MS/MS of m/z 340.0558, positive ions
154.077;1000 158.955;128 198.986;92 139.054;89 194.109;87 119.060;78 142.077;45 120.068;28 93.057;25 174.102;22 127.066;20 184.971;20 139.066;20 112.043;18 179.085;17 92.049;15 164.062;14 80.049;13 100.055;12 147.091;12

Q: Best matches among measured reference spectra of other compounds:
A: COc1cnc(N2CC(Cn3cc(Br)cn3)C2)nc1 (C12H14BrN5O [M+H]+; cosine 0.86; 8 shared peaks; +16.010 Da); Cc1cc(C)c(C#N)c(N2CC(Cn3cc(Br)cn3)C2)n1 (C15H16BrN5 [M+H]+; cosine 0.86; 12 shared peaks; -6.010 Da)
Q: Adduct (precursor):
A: [M+H]+
Q: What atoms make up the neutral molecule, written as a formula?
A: C13H15BrFN5
Q: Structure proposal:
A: CCc1ncnc(N2CC(Cn3cc(Br)cn3)C2)c1F
Q: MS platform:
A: Orbitrap ID-X
Q: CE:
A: NCE 60
